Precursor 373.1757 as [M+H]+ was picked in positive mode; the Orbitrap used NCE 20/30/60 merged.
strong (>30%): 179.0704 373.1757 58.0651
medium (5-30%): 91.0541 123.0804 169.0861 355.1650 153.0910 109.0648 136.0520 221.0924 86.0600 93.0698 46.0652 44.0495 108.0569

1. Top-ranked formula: C20H24N2O5
2. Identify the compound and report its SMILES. O(C)c1cc(C(=O)Nc2cccc(OCC(=O)N(C)C)c2)cc(OC)c1C
